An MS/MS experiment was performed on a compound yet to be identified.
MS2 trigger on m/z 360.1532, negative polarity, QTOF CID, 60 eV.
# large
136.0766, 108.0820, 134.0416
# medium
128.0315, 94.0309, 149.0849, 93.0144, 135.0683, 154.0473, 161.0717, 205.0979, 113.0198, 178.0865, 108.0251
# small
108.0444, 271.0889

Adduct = [M-H]-
Precursor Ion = C19H20F2N3O2-
Formula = C19H21F2N3O2
Rdbe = 10
Smiles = CC(C)c1cc(C(=O)N2CCN(c3cc(F)ccc3F)CC2)cc(O)n1
